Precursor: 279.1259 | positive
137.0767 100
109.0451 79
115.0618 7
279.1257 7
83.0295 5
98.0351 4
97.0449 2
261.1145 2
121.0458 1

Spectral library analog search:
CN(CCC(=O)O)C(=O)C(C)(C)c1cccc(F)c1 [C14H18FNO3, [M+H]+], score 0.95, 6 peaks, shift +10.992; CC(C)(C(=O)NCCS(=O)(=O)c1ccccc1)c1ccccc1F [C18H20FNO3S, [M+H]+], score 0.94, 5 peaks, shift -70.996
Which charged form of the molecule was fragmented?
[M+H]+
Formulas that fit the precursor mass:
C8H18F4N4S (-0.7 ppm), C13H15FN4O2 (+2.6 ppm), C10H19ClF4N2 (+4.8 ppm), C8H18N6O3S (+9.0 ppm); 21 CHNOPSFCl formulas within 10 ppm
Suggest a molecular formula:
C13H15FN4O2
Main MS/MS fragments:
137.0767 C9H10F+, 115.0618 C3H7N4O+, 109.0451 C7H6F+
What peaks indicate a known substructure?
109.0451 = fluorobenzyl
What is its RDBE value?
8
SMILES:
[nH]1nc(CNC(=O)C(C)(C)c2ccc(F)cc2)[nH]c1=O
MS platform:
Bruker timsTOF Pro 2
Energy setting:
20/40/60 eV combined
Collision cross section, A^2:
167.9
